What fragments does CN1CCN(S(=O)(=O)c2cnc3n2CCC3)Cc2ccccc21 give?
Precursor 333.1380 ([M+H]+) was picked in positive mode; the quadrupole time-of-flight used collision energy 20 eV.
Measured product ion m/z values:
132.0816 [2]
146.0878 [13]
155.0279 [13]
161.1077 [39]
162.1152 [23]
173.0383 [12]
188.0496 [2]
214.0650 [2]
225.0697 [5]
269.1766 [3]
333.1387 [100]
Ion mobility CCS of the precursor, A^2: 172.8
